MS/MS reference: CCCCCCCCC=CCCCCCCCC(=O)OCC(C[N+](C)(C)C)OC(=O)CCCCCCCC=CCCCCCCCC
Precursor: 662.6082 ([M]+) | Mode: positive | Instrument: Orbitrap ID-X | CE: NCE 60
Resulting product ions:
55.0540; 100 <C4H7+>
69.0695; 98 <C5H9+>
95.0851; 81 <C7H11+>
67.0538; 71 <C5H7+>
81.0696; 67 <C6H9+>
93.0697; 48 <C7H9+>
